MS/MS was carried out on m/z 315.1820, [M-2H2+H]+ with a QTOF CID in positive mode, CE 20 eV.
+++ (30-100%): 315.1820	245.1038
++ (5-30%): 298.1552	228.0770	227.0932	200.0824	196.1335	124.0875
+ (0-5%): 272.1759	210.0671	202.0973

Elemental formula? C17H26N4O2
Which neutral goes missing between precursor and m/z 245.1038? C5H10
Which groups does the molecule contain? amide, pyrazole
Please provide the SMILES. CC(CC(=O)N1CCCn2nccc21)NC(=O)C1CCCCC1
